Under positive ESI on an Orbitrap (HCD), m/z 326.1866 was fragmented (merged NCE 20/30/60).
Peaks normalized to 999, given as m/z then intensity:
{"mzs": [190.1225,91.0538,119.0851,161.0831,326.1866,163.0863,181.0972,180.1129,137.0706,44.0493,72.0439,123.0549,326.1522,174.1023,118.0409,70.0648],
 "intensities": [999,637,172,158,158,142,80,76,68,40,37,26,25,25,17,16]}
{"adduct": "[M+H]+", "formula": "C19H23N3O2", "name": "N-[2-(4-cyclopropyl-6-oxo-1,6-dihydropyrimidin-1-yl)ethyl]-2-phenylbutanamide", "smiles": "CCC(C(=O)NCCn1cnc(C2CC2)cc1=O)c1ccccc1"}
